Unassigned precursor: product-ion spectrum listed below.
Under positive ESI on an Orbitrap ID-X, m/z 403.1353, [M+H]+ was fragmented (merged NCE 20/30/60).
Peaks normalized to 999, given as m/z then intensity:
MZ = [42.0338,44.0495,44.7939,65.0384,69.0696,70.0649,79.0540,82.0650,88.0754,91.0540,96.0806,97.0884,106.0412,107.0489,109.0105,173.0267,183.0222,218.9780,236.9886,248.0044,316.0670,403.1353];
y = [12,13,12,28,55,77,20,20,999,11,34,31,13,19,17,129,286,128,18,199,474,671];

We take [M+H]+, so the intact neutral weighs 403.1353 - 1.0073 = 402.1280 Da.
The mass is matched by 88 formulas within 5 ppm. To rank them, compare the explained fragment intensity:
C19H23N4O2PS +0.2 ppm, 100%
C17H26N2O5S2 -0.7 ppm, 100%
C15H20F2N6O3S -1.3 ppm, 100%
C18H19FN6O2S +1.5 ppm, 100%
Result: C17H26N2O5S2 (-0.7 ppm, RDBE 6). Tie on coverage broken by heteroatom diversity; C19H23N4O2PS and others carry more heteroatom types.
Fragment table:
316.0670 C13H18NO4S2+, loss of morpholine (C4H9NO)
248.0044 C8H10NO4S2+, loss of C9H17NO
218.9780 C7H7O4S2+, loss of C10H20N2O
97.0884 C6H11N+, loss of C11H16NO5S2
96.0806 C6H10N+, loss of C11H17NO5S2
88.0754 C4H10NO+, loss of C13H17NO4S2
70.0649 C4H8N+, loss of C13H19NO5S2
69.0696 C5H9+, loss of C12H18N2O5S2
Here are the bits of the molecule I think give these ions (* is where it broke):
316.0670 *C1(C)CCN(S(=O)(=O)c2cccc(S(C)(=O)=O)c2)CC1
218.9780 *S(=O)(=O)c1cccc(S(C)(=O)=O)c1
97.0884 *N1CCC(*)(C)CC1
96.0806 *N1CCC(*)(C)CC1
Pretty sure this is CC1(N2CCOCC2)CCN(S(=O)(=O)c2cccc(S(C)(=O)=O)c2)CC1 - formula checks out as C17H26N2O5S2.
